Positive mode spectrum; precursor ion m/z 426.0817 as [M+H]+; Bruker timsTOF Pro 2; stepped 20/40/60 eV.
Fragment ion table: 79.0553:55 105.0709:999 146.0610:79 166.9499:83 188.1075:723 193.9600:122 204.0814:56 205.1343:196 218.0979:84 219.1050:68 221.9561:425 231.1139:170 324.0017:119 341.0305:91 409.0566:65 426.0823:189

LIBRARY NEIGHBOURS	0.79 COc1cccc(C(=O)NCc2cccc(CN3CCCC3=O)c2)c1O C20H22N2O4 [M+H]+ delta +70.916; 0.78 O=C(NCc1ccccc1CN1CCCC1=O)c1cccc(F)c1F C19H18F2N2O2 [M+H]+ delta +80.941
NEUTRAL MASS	425.0739
FORMULA	C21H20BrN3O2
RDBE	13
SMILES	O=C(NCc1cccc(CN2CCCC2=O)c1)c1cc2cc(Br)ccc2[nH]1
